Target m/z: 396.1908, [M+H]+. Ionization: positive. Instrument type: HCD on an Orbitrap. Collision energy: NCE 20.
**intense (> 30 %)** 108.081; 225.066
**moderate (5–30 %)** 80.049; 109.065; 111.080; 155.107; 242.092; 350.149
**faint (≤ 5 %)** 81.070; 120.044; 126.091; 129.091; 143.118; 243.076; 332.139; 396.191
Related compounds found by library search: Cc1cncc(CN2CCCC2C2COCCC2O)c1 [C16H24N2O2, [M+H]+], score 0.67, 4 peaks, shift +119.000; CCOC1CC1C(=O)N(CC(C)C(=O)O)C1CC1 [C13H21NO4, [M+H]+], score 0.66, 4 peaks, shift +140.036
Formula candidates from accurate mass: C14H29N5O6S (-0.8 ppm), C15H27F6N3S (+1.4 ppm), C13H24F3N9S (+2.0 ppm), C22H25N3O4 (-2.5 ppm), C15H25N9O2S (-4.2 ppm); 42 CHNOPSFCl formulas within 5 ppm
What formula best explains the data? C22H25N3O4
Fragment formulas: 225.066 C13H9N2O2+; 155.107 C9H15O2+; 108.081 C7H10N+
Substructures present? amide, benzene ring, pyridine
Structure, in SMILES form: C1(OCC)CC(NC(=O)c2cccc(NC(=O)c3cccnc3)c2)C12CCCO2
